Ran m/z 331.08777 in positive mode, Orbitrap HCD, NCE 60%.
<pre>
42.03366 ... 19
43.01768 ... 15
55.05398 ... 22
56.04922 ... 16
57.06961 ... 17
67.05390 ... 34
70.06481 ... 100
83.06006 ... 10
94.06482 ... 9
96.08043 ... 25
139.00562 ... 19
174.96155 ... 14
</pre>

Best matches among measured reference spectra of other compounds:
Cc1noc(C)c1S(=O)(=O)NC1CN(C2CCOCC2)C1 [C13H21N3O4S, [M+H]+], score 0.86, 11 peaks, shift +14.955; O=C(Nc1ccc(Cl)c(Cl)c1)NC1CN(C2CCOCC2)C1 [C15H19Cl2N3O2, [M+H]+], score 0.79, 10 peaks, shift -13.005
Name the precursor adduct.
[M+H]+
Give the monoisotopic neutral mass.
330.0805
Which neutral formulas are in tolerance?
C14H19ClN2O3S (0.0 ppm), C11H13F2N6O2P (-0.2 ppm), C21H15O2P (-1.4 ppm), C12H18N4O3S2 (-4.7 ppm), C11H17ClF6O2 (-4.9 ppm); 42 CHNOPSFCl formulas within 5 ppm
Proposed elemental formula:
C14H19ClN2O3S
Assign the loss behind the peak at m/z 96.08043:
C8H10ClNO3S
Top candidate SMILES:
O=S(=O)(NC1CN(C2CCOCC2)C1)c1ccccc1Cl
